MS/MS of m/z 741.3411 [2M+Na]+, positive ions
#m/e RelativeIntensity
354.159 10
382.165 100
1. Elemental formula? C18H22FN5O2
2. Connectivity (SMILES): c1c(-n2nnnc2C2CC2)ccc(F)c1NC(=O)CCC1CCCOC1
3. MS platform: Bruker timsTOF Pro 2
4. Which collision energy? 40 eV
5. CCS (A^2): 254.2
